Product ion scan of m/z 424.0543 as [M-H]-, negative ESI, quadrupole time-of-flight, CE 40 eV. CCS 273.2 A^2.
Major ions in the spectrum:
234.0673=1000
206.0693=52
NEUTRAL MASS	425.0601
FORMULA	C21H16ClN3O3S
FRAGMENTS	234.0673 C14H8N3O-
NAME	N-[4-(1H-1,3-benzodiazol-2-yl)phenyl]-2-chloro-5-methanesulfonylbenzamide
SMILES	CS(=O)(=O)c1ccc(Cl)c(C(=O)Nc2ccc(-c3nc4ccccc4[nH]3)cc2)c1
